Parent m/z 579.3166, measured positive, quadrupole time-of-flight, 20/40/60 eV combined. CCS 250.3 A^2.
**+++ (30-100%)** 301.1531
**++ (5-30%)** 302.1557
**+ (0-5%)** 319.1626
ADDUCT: [2M+Na]+
FORMULA: C15H22N2O3
PRECURSOR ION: C30H44N4NaO6+
FRAGMENTS: 301.1531 C15H22N2NaO3+
